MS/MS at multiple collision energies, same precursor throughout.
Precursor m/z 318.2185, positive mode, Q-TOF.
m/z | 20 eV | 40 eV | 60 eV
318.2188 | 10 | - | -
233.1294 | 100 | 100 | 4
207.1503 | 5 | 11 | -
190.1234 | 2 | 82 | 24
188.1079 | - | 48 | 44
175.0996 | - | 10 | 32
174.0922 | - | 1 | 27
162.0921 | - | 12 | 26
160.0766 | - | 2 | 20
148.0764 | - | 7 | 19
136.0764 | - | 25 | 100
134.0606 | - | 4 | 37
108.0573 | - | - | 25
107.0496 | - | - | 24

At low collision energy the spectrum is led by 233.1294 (C13H17N2O2+); at high energy, 136.0764 (C8H10NO+) takes over.
{"adduct": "[M+H]+", "fragments": "233.1294 C13H17N2O2+, 207.1503 C12H19N2O+, 190.1234 C12H16NO+, 188.1079 C12H14NO+, 175.0996 C11H13NO+, 174.0922 C11H12NO+, 162.0921 C10H12NO+, 160.0766 C10H10NO+", "formula": "C18H27N3O2", "name": "1-cyclopentyl-3-{[1-(3-methoxyphenyl)pyrrolidin-3-yl]methyl}urea", "smiles": "COc1cccc(N2CCC(CNC(=O)NC3CCCC3)C2)c1"}
